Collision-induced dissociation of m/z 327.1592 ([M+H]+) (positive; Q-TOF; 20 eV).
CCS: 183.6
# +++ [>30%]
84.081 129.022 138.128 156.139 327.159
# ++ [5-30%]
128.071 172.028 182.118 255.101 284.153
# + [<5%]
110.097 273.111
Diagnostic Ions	84.081 = tetrahydropyridinium (piperidine type)
Formula	C15H23ClN4O2
Groups	urea; piperidine; pyrazole; aryl chloride
Smiles	Cn1cc(Cl)c(CNC(=O)N2CCC(OC3CCC3)CC2)n1
